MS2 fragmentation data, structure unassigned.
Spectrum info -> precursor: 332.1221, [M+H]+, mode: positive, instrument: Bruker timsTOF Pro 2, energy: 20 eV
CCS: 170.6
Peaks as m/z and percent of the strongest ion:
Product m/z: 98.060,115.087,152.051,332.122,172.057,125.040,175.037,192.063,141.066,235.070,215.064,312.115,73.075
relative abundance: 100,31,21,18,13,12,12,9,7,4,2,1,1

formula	C14H16F3N3O3
groups	lactam; urea; benzene ring; aryl fluoride
smiles	CN1CC(NC(=O)NCc2cc(F)ccc2OC(F)F)CC1=O
name	1-{[2-(difluoromethoxy)-5-fluorophenyl]methyl}-3-[(3S)-1-methyl-5-oxopyrrolidin-3-yl]urea
